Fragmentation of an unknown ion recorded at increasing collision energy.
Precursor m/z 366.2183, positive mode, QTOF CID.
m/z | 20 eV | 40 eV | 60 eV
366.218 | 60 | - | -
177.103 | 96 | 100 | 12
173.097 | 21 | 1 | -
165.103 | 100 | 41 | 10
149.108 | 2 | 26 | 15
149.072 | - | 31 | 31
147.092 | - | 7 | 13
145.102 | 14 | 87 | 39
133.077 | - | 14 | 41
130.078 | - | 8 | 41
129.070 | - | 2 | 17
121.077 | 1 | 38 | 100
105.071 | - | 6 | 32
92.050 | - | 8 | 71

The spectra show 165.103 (C9H13N2O+) as the strongest signal at low energy, with 121.077 (C7H9N2+) taking its place at high energy.
Adduct: [M+H]+
Fragments: 177.103 C10H13N2O+; 173.097 C12H13O+; 165.103 C9H13N2O+; 149.108 C9H13N2+; 149.072 C8H9N2O+; 147.092 C9H11N2+; 145.102 C11H13+; 133.077 C8H9N2+
Formula: C22H27N3O2
Name: 1-(3,5-dimethylphenyl)-N-{[2-(morpholin-4-yl)pyridin-3-yl]methyl}cyclopropane-1-carboxamide
Smiles: Cc1cc(C)cc(C2(C(=O)NCc3cccnc3N3CCOCC3)CC2)c1
